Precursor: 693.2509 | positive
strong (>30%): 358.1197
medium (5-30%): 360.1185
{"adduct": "[2M+Na]+", "neutral_mass": "335.1304", "formula": "C16H21N3O3S", "fragments": "358.1197 C16H21N3NaO3S+", "instrument": "Bruker timsTOF Pro 2", "collision_energy": "20/40/60 eV combined", "ccs": "248.6"}
